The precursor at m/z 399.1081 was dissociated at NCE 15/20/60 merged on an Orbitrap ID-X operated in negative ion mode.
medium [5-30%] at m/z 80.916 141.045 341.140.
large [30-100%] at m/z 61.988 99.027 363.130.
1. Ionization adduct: [M+Cl]-
2. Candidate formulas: C17H24N4OS2 (-1.2 ppm), C11H23F3N4O4S (-1.4 ppm), C11H27Cl2FN6S (+2.2 ppm); 50 CHNOPSFCl formulas within 5 ppm
3. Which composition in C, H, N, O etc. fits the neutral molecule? C17H24N4OS2
4. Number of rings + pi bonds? 8
5. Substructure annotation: amide, tertiary amine, piperidine, thiophene
6. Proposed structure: CCCc1nnsc1C(=O)NCCN1CCC(c2cccs2)CC1
